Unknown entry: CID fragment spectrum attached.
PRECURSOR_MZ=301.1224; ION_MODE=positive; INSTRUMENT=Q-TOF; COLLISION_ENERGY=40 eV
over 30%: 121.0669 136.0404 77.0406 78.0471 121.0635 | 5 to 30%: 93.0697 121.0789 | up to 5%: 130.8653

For [M+H]+ the neutral molecule weighs 301.1224 - 1.0073 = 300.1151.
formula_candidates=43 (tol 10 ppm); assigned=C13H20N2O4S; error=+2.5 ppm; rdbe=5
Annotated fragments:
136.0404 C7H6NO2+, loss of C6H15NO2S
121.0635 C8H9O+, loss of C5H12N2O3S
93.0697 C7H9+, loss of C6H12N2O4S
78.0471 C6H6+, loss of C7H15N2O4S
What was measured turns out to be CC(C)(NS(C)(=O)=O)C(=O)NC1CCCc2occc21, i.e. C13H20N2O4S.
